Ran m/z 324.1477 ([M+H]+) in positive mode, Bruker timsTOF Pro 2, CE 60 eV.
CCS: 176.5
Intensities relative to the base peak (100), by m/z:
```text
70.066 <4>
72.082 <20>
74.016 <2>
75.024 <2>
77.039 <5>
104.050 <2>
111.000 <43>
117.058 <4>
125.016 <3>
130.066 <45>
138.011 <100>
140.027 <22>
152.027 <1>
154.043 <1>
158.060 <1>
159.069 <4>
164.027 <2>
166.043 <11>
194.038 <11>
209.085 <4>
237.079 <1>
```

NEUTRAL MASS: 323.1401
PRECURSOR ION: C16H23ClN3O2+
FRAGMENTS: 138.011 C7H5ClN+; 130.066 C9H8N+; 111.000 C6H4Cl+
DIAGNOSTIC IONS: 125.016 = chlorobenzyl; 77.039 = phenyl; 70.066 = pyrrolinium (proline/pyrrolidine immonium)
FORMULA: C16H22ClN3O2
RDBE: 7
GROUPS: amide, lactam, tertiary amine, benzene ring, aryl chloride
SMILES: CC(C)NC(=O)CN(C)C1CCN(c2ccccc2Cl)C1=O
